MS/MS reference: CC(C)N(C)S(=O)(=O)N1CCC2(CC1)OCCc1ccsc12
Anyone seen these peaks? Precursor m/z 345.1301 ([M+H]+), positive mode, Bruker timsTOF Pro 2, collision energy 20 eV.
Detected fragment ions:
Peak m/z | 111.0265 | 123.0227 | 136.0428 | 163.0582 | 165.0699 | 175.0583 | 181.0688 | 190.0693 | 192.0848 | 193.0710 | 208.0803 | 254.0309 | 272.0420 | 285.0738 | 327.1206 | 345.1315
Relative | 8 | 15 | 5 | 14 | 100 | 43 | 16 | 48 | 20 | 16 | 11 | 10 | 31 | 26 | 23 | 87
assignment | C6H7S+ | - | C4H10NO2S+ | C10H11S+ | - | C11H11S+ | C10H13OS+ | C11H12NS+ | C11H14NS+ | - | C11H14NOS+ | C11H12NO2S2+ | C11H14NO3S2+ | C12H17N2O2S2+ | C15H23N2O2S2+ | C15H25N2O3S2+
